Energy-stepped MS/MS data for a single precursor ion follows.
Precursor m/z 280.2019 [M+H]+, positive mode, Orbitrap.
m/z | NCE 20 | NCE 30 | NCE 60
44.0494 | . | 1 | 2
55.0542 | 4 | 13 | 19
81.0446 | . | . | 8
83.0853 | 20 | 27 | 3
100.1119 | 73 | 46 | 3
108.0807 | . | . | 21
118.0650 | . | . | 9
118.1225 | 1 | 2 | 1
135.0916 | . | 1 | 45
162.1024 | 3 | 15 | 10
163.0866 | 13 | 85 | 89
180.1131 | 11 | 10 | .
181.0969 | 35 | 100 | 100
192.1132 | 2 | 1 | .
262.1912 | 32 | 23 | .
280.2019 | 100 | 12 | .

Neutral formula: C15H25N3O2
Connectivity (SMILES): C(=O)(NC(CO)C(C)CC)c1n[nH]c2c1CCCCC2
